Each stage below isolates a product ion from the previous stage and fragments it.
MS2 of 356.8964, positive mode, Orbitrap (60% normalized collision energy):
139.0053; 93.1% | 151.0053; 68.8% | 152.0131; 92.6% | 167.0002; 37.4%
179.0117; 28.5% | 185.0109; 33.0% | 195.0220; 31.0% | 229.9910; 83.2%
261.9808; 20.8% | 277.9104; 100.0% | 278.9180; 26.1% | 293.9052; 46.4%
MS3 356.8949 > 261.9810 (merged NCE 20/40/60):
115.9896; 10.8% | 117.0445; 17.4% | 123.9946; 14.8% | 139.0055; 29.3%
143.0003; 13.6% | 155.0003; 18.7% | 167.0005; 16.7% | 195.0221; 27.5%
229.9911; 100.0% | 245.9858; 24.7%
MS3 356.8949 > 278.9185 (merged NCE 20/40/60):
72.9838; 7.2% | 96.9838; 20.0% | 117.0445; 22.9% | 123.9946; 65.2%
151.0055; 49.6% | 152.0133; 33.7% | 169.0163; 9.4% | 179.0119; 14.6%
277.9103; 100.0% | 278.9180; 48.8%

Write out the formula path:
C8H7ClIN2O2S+ -(CH2O2S)-> C7H5ClIN2+
{"adduct": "[M+H]+", "formula": "C8H6ClIN2O2S", "smiles": "CS(=O)(=O)c1nc2cc(I)c(Cl)cc2[nH]1"}
